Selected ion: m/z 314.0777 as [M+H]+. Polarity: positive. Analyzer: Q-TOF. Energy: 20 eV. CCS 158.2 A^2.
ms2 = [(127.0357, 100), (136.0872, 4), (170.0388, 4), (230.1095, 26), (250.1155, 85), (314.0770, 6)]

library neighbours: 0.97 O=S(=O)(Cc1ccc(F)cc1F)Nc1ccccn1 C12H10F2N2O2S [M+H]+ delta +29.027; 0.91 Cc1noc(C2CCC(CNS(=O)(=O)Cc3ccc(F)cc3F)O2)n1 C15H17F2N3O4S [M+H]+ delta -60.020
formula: C13H13F2N3O2S
smiles: Cc1cc(C)nc(NS(=O)(=O)Cc2ccc(F)cc2F)n1
